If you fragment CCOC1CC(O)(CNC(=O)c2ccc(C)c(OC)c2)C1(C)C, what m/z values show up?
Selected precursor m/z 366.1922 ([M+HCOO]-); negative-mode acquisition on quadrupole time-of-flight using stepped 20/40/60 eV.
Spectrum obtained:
high [above 30% of base peak]	320.1868, 274.1446
mid [5-30%]	205.0739, 204.0667
low [below 5%]	164.0724
CCS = 194.3
